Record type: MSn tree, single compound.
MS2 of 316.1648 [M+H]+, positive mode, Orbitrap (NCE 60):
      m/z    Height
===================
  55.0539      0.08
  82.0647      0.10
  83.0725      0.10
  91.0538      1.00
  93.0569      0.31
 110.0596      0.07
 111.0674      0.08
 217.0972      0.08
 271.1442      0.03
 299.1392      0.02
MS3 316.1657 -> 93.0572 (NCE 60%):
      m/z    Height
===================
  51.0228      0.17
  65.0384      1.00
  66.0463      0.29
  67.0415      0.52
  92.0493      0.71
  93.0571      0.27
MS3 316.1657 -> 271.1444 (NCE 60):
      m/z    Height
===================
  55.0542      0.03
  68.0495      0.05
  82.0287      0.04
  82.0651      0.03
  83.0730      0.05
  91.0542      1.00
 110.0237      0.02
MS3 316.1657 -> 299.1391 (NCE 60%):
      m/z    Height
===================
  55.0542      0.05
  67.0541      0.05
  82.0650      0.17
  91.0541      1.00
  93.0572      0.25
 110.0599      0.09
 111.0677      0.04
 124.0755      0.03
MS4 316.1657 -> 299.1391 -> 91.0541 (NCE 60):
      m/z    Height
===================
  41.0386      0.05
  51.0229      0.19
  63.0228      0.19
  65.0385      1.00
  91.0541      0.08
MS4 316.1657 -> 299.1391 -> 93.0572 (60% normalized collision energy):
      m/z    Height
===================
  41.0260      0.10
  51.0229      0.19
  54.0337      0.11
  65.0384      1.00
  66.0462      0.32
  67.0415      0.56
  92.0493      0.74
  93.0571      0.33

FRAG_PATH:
C17H22N3O3+ -(C11H15N2O3)-> C6H7N+
C17H22N3O3+ -(CH3NO)-> C16H19N2O2+
C17H22N3O3+ -(H3N)-> C17H19N2O3+ -(C10H12N2O3)-> C7H7+
C17H22N3O3+ -(H3N)-> C17H19N2O3+ -(C11H12NO3)-> C6H7N+
FORMULA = C17H21N3O3
SMILES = NC(=O)C1CCN(C2CC(=O)N(Cc3ccccc3)C2=O)CC1
